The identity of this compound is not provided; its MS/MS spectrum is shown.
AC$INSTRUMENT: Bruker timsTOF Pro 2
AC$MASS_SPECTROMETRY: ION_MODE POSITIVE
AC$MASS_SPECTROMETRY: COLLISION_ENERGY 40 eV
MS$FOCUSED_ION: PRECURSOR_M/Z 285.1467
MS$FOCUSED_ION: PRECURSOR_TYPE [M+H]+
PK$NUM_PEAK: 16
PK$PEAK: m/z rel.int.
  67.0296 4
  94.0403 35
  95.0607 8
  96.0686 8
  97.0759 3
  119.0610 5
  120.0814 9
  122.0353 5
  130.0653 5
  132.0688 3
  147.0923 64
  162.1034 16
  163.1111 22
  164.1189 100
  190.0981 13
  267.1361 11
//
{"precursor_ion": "C14H17N6O+", "fragments": "164.1189 C9H14N3+; 147.0923 C9H11N2+; 94.0403 C4H4N3+", "formula": "C14H16N6O", "groups": "amide; aniline nitrogen; pyridine; pyrrolidine", "smiles": "Nc1nccnc1C(=O)Nc1ccc(N2CCCC2)cn1"}
